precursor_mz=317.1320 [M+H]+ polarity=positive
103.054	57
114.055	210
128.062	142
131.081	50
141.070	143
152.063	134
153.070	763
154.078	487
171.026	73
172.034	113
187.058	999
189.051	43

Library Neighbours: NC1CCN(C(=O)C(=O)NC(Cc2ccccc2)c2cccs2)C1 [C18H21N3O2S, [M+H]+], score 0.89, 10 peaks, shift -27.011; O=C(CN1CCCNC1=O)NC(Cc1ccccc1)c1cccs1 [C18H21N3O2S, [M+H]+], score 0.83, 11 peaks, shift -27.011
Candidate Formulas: C9H22ClFN6OS (-0.4 ppm), C17H20N2O2S (+0.6 ppm), C11H23Cl2FN4O (+4.5 ppm), C10H23ClFN4O2P (+5.1 ppm), C10H25N2O5PS (+8.0 ppm); 52 CHNOPSFCl formulas within 10 ppm
Formula: C17H20N2O2S
Smiles: CC(=O)NCCC(=O)NC(Cc1ccccc1)c1cccs1
Instrument: Bruker timsTOF Pro 2
Collision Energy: 20/40/60 eV combined
Ccs: 174.0
